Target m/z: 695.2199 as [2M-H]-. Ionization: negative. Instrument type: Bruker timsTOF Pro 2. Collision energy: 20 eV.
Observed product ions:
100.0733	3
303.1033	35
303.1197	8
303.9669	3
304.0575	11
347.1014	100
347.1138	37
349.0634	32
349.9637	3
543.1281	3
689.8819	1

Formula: C17H17FN2O5
Smiles: CC(C)N(CC(=O)Nc1ccc(F)cc1)C(=O)c1ccc(C(=O)O)o1
